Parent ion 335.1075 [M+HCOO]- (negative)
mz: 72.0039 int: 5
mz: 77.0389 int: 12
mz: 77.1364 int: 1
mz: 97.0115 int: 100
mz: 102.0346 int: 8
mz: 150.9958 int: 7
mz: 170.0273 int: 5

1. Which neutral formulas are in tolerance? C8H18N8S2 (-1.0 ppm), C15H18N2O2S (+1.4 ppm), C12H19FN2O3S (-2.6 ppm), C14H20ClFO3 (+2.7 ppm), C16H19O3P (+7.3 ppm); 38 CHNOPSFCl formulas within 10 ppm
2. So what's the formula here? C15H18N2O2S
3. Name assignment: 1-[(1S)-2-hydroxy-1-phenylethyl]-3-[(3-methylthiophen-2-yl)methyl]urea
4. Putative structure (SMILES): Cc1ccsc1CNC(=O)NC(CO)c1ccccc1
5. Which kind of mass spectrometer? Bruker timsTOF Pro 2
6. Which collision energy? 60 eV
7. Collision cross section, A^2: 181.4
